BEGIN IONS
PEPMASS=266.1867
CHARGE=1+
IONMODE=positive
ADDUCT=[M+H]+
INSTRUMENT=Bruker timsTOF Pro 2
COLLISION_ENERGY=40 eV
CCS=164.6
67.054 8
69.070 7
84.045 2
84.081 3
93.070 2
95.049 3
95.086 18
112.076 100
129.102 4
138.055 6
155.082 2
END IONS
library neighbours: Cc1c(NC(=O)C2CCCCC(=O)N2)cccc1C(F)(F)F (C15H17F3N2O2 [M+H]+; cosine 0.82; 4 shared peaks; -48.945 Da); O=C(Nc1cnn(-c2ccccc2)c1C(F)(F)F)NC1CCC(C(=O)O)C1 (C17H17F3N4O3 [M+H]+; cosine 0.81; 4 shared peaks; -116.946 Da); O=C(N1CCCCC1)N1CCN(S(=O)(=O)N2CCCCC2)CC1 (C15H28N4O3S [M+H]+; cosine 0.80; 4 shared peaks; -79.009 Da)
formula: C14H23N3O2
fragments: 138.055 C7H8NO2+; 129.102 C6H13N2O+; 112.076 C6H10NO+; 95.086 C7H11+; 69.070 C5H9+; 67.054 C5H7+
groups: amide, urea
smiles: NC(=O)C1CCC(NC(=O)NC2CC3CCCC32)C1
